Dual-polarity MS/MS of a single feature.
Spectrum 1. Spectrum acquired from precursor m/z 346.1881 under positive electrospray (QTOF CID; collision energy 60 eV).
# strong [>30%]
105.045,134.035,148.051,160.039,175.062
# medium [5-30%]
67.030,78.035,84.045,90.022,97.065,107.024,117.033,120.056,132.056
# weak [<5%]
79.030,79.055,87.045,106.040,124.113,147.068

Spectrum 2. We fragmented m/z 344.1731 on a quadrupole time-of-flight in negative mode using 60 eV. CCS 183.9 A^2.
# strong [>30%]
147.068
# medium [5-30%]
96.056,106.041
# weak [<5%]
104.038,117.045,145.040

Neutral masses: 345.1808 from 346.1881 as [M+H]+; 345.1804 from 344.1731 as [M-H]-.
Q: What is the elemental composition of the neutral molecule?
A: C17H23N5O3
Q: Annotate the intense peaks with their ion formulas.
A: from the [M-H]- precursor, 147.068 C7H7N4-
Q: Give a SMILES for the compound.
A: Cc1cc2nccc(NC(=O)N3CC(C)OC4(CCOCC4)C3)n2n1
